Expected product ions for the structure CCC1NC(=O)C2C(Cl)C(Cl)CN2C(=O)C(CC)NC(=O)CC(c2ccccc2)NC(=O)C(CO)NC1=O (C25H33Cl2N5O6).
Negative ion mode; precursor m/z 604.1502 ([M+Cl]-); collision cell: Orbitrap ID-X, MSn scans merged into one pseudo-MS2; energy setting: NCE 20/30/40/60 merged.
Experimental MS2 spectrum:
strong (>30%): 41.9983 66.0347 148.0277 149.0719 158.0933 177.0667 184.0723 214.0842 214.0868 251.1138 281.1244 496.2184 532.1952
medium (5-30%): 109.0405 141.0668 232.0970
